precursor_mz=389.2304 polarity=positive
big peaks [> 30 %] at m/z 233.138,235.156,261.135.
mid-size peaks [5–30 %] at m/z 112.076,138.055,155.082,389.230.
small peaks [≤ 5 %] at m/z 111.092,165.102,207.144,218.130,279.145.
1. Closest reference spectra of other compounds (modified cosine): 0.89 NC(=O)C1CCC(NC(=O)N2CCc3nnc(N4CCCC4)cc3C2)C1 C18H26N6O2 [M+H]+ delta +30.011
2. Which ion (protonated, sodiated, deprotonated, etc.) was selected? [M+H]+
3. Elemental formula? C19H28N6O3
4. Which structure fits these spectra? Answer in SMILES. NC(=O)C1CCC(NC(=O)N2CCc3nnc(N4CCCOCC4)cc3C2)C1
5. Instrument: Bruker timsTOF Pro 2
6. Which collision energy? 40 eV
7. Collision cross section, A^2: 199.0
